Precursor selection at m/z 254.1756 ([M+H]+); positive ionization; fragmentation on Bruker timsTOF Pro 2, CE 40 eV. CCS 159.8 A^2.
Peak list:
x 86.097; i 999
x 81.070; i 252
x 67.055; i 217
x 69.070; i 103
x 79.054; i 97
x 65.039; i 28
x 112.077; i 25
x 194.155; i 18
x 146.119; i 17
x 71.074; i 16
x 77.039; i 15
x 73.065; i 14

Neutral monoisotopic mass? 253.1678
What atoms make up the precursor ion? C14H24NO3+
Interpreted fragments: 86.097 C5H12N+; 81.070 C6H9+; 67.055 C5H7+
Which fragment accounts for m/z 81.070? C6H9+
Fragment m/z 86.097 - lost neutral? C9H12O3
Deduce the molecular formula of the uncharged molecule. C14H23NO3
How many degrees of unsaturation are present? 4
Which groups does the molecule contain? ester, amide, methoxy
2D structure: COC(=O)C(NC(=O)CC1C=CCC1)C(C)(C)C
